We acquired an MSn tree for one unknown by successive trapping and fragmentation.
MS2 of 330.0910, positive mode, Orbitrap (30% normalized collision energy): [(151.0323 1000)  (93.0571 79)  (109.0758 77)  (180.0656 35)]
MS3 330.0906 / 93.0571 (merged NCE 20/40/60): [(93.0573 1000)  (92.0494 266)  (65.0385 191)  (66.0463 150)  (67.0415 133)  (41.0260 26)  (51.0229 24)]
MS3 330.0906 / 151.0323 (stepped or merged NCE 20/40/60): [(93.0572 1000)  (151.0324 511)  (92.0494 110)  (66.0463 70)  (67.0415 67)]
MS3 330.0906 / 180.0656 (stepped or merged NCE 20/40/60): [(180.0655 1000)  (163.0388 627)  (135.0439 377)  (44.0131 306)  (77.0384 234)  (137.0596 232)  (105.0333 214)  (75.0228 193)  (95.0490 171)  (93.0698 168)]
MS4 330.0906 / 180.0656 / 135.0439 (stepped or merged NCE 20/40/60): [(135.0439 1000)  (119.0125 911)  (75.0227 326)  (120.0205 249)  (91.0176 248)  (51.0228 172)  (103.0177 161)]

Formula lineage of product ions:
C16H16N3O3S+, minus C10H9N2O3S gives C6H7N+
C16H16N3O3S+, minus C9H9NO3 gives C7H7N2S+
C16H16N3O3S+, minus C7H6N2S gives C9H10NO3+, minus CH3NO gives C8H7O2+
Precursor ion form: [M+H]+. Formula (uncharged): C16H15N3O3S. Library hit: methyl 3-{[(pyridin-3-ylmethyl)carbamothioyl]carbamoyl}benzoate. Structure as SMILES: COC(=O)c1cccc(C(=O)NC(=S)NCc2cccnc2)c1.
